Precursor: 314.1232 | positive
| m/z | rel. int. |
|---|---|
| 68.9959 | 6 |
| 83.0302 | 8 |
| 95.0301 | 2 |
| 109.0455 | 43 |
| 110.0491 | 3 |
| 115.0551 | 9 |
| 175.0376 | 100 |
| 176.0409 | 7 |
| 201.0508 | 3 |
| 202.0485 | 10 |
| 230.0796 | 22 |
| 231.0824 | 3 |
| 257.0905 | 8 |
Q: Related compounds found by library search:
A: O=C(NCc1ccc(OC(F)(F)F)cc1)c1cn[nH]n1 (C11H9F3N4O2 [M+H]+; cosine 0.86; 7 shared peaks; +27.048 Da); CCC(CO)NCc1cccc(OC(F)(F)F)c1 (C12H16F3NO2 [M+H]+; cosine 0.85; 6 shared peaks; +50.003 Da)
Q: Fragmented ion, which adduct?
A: [M+H]+
Q: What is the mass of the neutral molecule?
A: 313.1150
Q: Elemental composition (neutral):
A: C13H14F3N5O
Q: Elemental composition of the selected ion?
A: C13H15F3N5O+
Q: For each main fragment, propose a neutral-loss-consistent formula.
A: 230.0796 C11H11F3NO+; 202.0485 C9H7F3NO+; 175.0376 C8H6F3O+; 68.9959 CF3+
Q: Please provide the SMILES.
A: Cn1nnnc1CNC1(c2cccc(OC(F)(F)F)c2)CC1
Q: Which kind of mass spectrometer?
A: Bruker timsTOF Pro 2
Q: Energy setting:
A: 20/40/60 eV combined
Q: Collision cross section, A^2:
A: 171.8
